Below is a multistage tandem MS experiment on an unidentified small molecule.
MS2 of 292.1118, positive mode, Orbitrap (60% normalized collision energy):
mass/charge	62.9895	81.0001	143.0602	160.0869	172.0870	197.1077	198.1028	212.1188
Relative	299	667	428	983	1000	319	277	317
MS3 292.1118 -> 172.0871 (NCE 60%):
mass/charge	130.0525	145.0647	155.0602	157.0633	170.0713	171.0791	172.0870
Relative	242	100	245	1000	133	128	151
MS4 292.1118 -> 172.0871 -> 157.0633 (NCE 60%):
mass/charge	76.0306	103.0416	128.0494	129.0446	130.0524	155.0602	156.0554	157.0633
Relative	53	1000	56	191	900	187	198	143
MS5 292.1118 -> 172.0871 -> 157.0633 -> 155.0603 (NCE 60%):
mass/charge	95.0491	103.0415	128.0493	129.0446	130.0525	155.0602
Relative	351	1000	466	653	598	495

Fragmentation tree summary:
C14H18N3O2S+ -(C4H8O2S)-> C10H10N3+ -(CH3)-> C9H7N3+
Adduct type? [M+H]+
Deduce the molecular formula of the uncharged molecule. C14H17N3O2S
Any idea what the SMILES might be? Cc1ccc2ncnc(NCC3(S(C)(=O)=O)CC3)c2c1
